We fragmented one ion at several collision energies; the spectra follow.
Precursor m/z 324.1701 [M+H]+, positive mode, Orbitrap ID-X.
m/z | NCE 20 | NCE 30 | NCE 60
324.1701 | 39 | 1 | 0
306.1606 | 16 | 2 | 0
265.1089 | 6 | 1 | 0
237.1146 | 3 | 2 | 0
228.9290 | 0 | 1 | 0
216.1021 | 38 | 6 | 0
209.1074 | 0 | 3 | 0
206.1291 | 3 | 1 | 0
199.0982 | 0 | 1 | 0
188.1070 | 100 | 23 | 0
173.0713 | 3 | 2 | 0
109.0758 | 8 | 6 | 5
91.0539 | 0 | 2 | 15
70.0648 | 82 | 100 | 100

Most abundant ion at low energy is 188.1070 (C12H14NO+); at high energy it is 70.0648 (C4H8N+).
- Annotate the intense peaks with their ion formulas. 306.1606 C19H20N3O+, 216.1021 C13H14NO2+, 188.1070 C12H14NO+, 91.0539 C7H7+, 70.0648 C4H8N+
- Elemental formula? C19H21N3O2
- Give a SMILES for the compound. Cc1cccc(NC(=O)C2CCCN2C(=O)Cc2ccccc2)n1
